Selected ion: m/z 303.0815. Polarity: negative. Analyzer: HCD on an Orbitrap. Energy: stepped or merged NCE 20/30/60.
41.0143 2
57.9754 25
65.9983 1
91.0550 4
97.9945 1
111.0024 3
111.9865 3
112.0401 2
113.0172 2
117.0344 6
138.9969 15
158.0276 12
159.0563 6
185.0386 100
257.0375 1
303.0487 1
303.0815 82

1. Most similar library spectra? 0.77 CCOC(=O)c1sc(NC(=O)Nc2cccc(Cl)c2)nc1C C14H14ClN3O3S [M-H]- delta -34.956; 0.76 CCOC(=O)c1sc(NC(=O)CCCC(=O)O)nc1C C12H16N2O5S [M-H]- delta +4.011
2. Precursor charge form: [M-H]-
3. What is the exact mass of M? 304.0882
4. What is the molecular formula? C15H16N2O3S
5. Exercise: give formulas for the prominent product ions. 185.0386 C7H9N2O2S-; 158.0276 C6H8NO2S-; 138.9969 C5H3N2OS-; 117.0344 C8H5O-; 111.0024 C4H3N2S-; 91.0550 C7H7-
6. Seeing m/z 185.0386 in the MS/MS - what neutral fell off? C8H6O
7. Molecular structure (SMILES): CCOC(=O)Cc1csc(NC(=O)Cc2ccccc2)n1
